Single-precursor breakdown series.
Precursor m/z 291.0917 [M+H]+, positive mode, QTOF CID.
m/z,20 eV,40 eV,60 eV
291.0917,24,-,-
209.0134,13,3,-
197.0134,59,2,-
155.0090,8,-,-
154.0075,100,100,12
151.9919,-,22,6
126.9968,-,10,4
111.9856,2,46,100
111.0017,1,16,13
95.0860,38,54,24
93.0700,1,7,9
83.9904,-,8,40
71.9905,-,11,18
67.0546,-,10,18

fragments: 209.0134 C7H5N4O2S+; 197.0134 C6H5N4O2S+; 154.0075 C5H4N3OS+; 151.9919 C5H2N3OS+; 95.0860 C7H11+; 83.9904 C3H2NS+; 67.0546 C5H7+
formula: C13H14N4O2S
smiles: c1(-c2nnc(C(=O)NCC34CCCC3C4)o2)cscn1
